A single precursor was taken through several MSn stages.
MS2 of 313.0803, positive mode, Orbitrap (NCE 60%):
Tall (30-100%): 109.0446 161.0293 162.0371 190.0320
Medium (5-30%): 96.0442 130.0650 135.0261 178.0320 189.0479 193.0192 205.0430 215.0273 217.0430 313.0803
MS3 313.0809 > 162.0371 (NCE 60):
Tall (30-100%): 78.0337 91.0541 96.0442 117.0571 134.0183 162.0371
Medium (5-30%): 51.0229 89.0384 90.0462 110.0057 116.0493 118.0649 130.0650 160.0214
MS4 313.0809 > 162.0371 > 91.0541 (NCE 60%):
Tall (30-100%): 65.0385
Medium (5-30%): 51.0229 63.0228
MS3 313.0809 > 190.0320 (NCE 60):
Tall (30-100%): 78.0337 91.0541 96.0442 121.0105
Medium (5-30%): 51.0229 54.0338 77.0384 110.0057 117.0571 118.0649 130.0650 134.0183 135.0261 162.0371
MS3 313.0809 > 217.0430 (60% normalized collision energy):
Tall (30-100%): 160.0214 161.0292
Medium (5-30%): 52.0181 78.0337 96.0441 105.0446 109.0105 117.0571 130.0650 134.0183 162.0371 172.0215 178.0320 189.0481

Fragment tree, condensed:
C17H14FN2OS+ -(C8H6FNO)-> C9H8NS+ -(C2HNS)-> C7H7+
C17H14FN2OS+ -(C7H6FN)-> C10H8NOS+
C17H14FN2OS+ -(C6H5F)-> C11H9N2OS+
Adduct: [M+H]+
Formula: C17H13FN2OS
Smiles: c1cc(F)ccc1CNC(=O)c1ccc(-c2ccsc2)nc1
Name: N-[(4-FLUOROPHENYL)METHYL]-6-(THIOPHEN-3-YL)PYRIDINE-3-CARBOXAMIDE
